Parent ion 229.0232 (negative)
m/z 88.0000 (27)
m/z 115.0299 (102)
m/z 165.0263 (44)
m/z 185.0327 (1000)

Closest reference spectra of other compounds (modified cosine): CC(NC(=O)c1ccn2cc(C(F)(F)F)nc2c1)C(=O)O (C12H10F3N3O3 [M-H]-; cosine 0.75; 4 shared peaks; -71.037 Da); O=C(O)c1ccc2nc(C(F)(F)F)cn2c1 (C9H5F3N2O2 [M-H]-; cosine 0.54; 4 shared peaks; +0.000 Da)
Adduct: [M-H]-
Formula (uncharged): C9H5F3N2O2
Annotate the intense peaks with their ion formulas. 185.0327 C8H4F3N2-; 165.0263 C8H3F2N2-; 115.0299 C7H3N2-
Canonical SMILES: FC(F)(F)c1nc2ccc(C(=O)O)cc2[nH]1
MS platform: Orbitrap ID-X
Energy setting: NCE 60
